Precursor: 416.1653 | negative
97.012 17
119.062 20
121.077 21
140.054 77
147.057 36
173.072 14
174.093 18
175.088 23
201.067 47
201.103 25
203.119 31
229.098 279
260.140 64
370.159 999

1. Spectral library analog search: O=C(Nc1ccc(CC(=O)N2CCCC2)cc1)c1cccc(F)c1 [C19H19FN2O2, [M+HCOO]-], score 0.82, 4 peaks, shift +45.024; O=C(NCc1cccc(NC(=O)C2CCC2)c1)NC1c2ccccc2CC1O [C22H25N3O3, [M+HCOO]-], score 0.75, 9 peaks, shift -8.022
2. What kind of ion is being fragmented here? [M+HCOO]-
3. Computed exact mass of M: 371.1667
4. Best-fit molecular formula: C20H25N3O2S
5. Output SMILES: Cc1ccsc1CN(C)C(=O)NCc1cccc(NC(=O)C2CCC2)c1
6. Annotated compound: N-{3-[({methyl[(3-methylthiophen-2-yl)methyl]carbamoyl}amino)methyl]phenyl}cyclobutanecarboxamide
7. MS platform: Bruker timsTOF Pro 2
8. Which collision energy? 20/40/60 eV combined
9. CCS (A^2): 203.2
